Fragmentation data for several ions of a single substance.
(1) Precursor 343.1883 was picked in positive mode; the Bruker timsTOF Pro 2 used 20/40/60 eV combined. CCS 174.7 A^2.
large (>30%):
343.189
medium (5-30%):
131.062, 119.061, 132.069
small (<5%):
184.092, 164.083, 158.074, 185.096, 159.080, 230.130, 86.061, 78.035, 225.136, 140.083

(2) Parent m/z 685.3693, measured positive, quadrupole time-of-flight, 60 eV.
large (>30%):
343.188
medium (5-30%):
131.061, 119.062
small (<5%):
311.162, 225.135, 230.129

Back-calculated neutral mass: 342.1810 from 343.1883 as [M+H]+, 342.1810 from 685.3693 as [2M+H]+.
What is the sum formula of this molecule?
C17H22N6O2
Major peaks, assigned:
from the [M+H]+ precursor, 132.069 C8H8N2+, 131.062 C8H7N2+, 119.061 C7H7N2+
Can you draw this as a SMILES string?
CCn1c(C2CC(OC)CN2Cc2cccc3nccn23)n[nH]c1=O
